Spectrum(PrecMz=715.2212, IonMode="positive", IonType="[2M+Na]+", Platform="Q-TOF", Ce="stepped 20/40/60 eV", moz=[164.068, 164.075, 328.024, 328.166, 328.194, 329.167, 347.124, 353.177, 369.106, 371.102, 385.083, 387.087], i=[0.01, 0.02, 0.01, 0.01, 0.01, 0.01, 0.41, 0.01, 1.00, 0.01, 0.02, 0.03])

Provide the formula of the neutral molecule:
C15H20F2N2O3S
SMILES:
Cc1cc(F)c(CNC(=O)N2CCS(=O)(=O)CCC2C)c(F)c1
